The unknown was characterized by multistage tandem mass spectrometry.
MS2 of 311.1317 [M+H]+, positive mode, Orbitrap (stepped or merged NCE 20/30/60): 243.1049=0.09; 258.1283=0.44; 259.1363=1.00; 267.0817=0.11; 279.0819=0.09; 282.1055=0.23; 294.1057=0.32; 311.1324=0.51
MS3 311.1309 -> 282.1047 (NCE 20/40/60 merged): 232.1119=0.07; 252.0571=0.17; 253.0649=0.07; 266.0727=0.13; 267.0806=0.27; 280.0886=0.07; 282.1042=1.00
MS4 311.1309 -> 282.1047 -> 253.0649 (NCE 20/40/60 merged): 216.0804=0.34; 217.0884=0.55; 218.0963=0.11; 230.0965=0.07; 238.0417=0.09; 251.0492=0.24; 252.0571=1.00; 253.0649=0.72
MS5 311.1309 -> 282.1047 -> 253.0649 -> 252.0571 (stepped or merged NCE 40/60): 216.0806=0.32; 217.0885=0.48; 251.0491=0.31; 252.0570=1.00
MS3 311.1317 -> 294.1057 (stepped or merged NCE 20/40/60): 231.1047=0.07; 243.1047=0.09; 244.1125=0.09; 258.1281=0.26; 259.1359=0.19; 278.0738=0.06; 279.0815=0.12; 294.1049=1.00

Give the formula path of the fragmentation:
C19H20ClN2+ -(CH3N)-> C18H17ClN+ -(C2H5)-> C16H12ClN+ -(H)-> C16H11ClN+
C19H20ClN2+ -(H3N)-> C19H17ClN+
Proposed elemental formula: C19H19ClN2. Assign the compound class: Organoheterocyclic compounds > Benzocycloheptapyridines. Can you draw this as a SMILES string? Clc1ccc2c(c1)CCc1cccnc1C2=C1CCNCC1. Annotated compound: Desloratadine.
